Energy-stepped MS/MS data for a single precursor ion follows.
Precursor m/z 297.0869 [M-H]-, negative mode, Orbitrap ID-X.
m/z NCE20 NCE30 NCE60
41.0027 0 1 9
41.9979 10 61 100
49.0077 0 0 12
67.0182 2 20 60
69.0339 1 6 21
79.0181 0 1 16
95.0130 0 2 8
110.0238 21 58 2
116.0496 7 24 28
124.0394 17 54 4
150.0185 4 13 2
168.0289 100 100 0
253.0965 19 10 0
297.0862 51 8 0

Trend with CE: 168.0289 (C7H6NO4-) dominant early, 41.9979 (CNO-) dominant late.
fragments	253.0965 C15H13N2O2-; 168.0289 C7H6NO4-; 150.0185 C7H4NO3-; 124.0394 C6H6NO2-; 116.0496 C8H6N-; 110.0238 C5H4NO2-; 79.0181 C5H3O-; 69.0339 C4H5O-
formula	C16H14N2O4
class	Organic acids and derivatives > Carboxylic acids and derivatives > Amino acids, peptides, and analogues
smiles	O=C(NC(Cc1c[nH]c2ccccc12)C(=O)O)c1ccco1
